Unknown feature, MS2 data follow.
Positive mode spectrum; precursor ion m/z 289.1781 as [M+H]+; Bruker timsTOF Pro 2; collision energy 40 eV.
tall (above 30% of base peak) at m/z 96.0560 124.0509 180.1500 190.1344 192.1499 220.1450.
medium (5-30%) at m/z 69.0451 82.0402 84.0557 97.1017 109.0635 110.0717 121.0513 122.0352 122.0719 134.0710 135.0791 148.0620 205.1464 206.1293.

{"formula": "C14H20N6O", "smiles": "O=C(Cn1cncn1)Nc1cc(C2CCCCCC2)[nH]n1", "name": "N-(5-cycloheptyl-1H-pyrazol-3-yl)-2-(1H-1,2,4-triazol-1-yl)acetamide"}
